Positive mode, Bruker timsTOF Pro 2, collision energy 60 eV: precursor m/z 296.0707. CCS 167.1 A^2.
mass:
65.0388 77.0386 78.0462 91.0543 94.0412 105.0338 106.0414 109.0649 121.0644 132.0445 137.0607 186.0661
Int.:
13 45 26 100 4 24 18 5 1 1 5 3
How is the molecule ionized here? [M+H]+. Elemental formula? C12H13N3O4S. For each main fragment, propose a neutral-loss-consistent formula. 109.0649 C7H9O+, 105.0338 C7H5O+, 94.0412 C4H4N3+, 91.0543 C7H7+, 78.0462 C6H6+, 77.0386 C6H5+. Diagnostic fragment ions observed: 77.0386 = phenyl. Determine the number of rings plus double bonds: 8. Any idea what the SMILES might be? COc1ccc(S(=O)(=O)Nc2ccc(O)nn2)cc1C.
